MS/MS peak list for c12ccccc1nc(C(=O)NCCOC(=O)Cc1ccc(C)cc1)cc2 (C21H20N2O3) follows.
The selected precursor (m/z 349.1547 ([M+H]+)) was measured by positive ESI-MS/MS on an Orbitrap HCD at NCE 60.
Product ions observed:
TALL: [155.0600 [C10H7N2+] / 146.0597 [C9H8NO+] / 105.0696 [C8H9+]]
MEDIUM: [199.0862 [C12H11N2O+] / 174.0548 [C10H8NO2+] / 128.0492 [C9H6N+]]
SHORT: [45.0334 [C2H5O+]]
